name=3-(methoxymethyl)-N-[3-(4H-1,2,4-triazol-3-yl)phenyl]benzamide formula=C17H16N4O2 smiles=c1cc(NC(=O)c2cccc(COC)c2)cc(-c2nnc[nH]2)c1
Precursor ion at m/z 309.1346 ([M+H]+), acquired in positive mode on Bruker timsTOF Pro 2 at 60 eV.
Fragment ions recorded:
89.0391 100
90.0464 31
91.0544 14
179.0718 14
180.0791 18
190.0654 14
207.0688 13
208.0754 12
